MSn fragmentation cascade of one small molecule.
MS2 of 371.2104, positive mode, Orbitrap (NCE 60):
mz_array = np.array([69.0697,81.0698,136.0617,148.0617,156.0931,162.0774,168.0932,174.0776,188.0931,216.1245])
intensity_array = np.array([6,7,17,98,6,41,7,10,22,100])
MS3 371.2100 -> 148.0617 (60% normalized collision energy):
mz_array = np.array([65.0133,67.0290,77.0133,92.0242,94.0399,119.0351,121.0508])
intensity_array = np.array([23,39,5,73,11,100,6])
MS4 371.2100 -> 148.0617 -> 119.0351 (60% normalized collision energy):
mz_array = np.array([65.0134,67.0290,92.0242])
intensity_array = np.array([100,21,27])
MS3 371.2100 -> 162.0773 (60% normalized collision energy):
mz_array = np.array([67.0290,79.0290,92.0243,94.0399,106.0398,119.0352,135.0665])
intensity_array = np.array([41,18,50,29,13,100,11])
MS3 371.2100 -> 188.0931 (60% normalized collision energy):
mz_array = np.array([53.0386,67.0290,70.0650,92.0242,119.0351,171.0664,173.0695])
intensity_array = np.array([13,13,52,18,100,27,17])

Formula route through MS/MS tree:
C18H24FN8+ -(C12H18FN3)-> C6H6N5+ -(CH3N)-> C5H3N4+
C18H24FN8+ -(C11H16FN3)-> C7H8N5+
C18H24FN8+ -(C9H14FN3)-> C9H10N5+
Adduct	[M+H]+
Formula	C18H23FN8
Smiles	CCc1ncnc(N(C)CC2CCN(c3ncnc4nc[nH]c34)CC2)c1F
